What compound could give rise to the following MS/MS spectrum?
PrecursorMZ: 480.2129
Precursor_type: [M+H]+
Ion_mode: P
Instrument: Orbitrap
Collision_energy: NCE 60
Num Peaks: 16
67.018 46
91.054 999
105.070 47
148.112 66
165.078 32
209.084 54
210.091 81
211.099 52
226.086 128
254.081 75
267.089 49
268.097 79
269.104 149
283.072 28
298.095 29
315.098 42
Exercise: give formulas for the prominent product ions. 269.104 C16H15NO3+; 268.097 C16H14NO3+; 226.086 C14H12NO2+; 210.091 C14H12NO+; 91.054 C7H7+
Deduce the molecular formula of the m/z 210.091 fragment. C14H12NO+
Which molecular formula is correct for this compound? C26H29N3O6
DBE: 14
Proper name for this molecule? Nicardipine
Tentative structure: COC(=O)C1=C(C)NC(C)=C(C(=O)OCCN(C)Cc2ccccc2)C1c1cccc([N+](=O)[O-])c1
